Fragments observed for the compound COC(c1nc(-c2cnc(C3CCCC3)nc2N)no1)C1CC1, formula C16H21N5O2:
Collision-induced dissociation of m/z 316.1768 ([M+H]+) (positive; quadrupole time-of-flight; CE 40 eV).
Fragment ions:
[85.0653, 12.1%] "C5H9O+"|[147.0669, 3.7%]|[189.1140, 100.0%] "C10H13N4+"|[232.1197, 5.6%] "C11H14N5O+"|[256.1560, 7.2%] "C14H18N5+"|[316.1773, 6.0%] "C16H22N5O2+"
